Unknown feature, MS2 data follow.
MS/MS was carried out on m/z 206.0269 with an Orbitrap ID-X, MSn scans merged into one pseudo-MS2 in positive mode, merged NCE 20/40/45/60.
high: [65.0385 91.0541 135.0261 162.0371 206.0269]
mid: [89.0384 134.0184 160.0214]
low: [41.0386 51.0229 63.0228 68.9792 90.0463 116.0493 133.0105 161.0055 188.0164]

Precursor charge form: [M+H]+. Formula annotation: C10H7NO2S. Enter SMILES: O=C(O)c1ccc(-c2cscn2)cc1.
